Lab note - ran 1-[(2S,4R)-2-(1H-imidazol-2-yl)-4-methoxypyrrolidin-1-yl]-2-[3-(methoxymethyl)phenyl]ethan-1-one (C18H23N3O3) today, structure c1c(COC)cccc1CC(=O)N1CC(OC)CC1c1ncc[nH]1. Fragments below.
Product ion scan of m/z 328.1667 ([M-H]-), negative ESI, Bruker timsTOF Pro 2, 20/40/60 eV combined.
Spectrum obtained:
peak  mass  abundance
1  105.048  2
2  107.062  19
3  117.045  6
4  134.073  43
5  166.099  100
6  328.170  4
